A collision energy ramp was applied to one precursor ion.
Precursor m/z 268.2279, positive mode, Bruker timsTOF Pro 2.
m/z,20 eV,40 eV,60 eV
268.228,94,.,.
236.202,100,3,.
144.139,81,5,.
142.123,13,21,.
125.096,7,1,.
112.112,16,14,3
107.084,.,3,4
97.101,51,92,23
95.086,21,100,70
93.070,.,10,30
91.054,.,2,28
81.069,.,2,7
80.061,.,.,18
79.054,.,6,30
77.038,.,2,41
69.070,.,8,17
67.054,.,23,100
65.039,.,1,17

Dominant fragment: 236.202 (C15H26NO+) at low energy, 67.054 (C5H7+) at high energy.
1. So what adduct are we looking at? [M+H]+
2. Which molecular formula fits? C16H29NO2
3. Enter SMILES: COCCC1(CNC(=O)C2CCCCCC2)CCC1
